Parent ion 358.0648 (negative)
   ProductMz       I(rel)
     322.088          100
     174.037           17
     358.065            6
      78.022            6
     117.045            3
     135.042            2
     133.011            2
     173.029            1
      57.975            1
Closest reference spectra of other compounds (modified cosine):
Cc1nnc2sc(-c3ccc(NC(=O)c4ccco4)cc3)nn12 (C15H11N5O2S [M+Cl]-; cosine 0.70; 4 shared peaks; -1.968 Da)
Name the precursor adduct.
[M+Cl]-
Elemental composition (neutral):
C15H13N7S
Predicted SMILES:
c1ccc(-c2csc(CCNc3ccc4nnnn4n3)n2)cc1
MS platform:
Orbitrap ID-X
Collision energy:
stepped or merged NCE 15/20/60
